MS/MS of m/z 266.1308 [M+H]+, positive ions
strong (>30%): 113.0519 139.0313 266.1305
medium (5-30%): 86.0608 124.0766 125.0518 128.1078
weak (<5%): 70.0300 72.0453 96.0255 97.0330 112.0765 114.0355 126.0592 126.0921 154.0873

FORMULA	C13H16FN3O2
SMILES	O=C(Nc1ccncc1F)N1CCOCC1C1CC1
INSTRUMENT	Bruker timsTOF Pro 2
COLLISION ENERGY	20/40/60 eV combined
CCS	162.7
